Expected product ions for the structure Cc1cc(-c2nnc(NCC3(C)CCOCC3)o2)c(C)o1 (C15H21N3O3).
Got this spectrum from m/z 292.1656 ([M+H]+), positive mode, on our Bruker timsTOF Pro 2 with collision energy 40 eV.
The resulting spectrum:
Dominant (over 30%) at m/z 110.060 [C6H8NO+] / 121.053.
Intermediate (5 to 30%) at m/z 95.086 [C7H11+] / 120.045 / 137.071 [C7H9N2O+] / 162.067 [C8H8N3O+] / 163.051 [C8H7N2O2+] / 180.077 [C8H10N3O2+].
